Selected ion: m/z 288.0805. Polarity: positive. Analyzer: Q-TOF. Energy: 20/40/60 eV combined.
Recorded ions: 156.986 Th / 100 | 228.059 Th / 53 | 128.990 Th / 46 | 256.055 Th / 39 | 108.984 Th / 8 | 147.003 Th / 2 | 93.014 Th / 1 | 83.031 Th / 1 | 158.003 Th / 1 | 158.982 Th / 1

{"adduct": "[M+H]+", "neutral_mass": "287.0724", "precursor_ion": "C13H16ClFNO3+", "formula": "C13H15ClFNO3", "smiles": "COC(=O)C(C)(C)CNC(=O)c1cccc(F)c1Cl"}
